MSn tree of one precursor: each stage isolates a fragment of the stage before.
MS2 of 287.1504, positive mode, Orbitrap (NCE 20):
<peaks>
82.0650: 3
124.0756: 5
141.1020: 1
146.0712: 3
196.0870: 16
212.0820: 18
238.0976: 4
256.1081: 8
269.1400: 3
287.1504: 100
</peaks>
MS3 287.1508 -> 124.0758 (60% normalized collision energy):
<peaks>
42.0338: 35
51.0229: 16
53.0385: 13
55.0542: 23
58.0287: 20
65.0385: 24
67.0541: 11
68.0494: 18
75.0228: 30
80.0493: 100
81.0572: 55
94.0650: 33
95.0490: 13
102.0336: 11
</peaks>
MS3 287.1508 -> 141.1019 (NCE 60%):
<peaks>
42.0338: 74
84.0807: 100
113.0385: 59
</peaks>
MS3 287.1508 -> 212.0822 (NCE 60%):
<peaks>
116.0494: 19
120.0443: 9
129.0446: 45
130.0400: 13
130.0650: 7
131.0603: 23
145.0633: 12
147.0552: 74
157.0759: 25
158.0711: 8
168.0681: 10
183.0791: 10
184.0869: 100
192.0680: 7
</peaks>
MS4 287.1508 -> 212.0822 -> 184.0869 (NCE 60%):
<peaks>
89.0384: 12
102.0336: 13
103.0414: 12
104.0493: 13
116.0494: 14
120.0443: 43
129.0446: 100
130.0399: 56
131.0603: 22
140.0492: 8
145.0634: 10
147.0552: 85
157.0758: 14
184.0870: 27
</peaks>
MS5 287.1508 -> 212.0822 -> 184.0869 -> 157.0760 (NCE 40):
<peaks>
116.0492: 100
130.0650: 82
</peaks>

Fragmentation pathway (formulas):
C15H19N4O2+ -(C8H9N3O)-> C7H10NO+
C15H19N4O2+ -(C8H6N2O)-> C7H13N2O+
C15H19N4O2+ -(C3H9NO)-> C12H10N3O+ -(CO)-> C11H10N3+ -(CHN)-> C10H9N2+
{"adduct": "[M+H]+", "formula": "C15H18N4O2", "smiles": "CNC(=O)CC1CN(c2ncc3ccccc3n2)CC1O"}
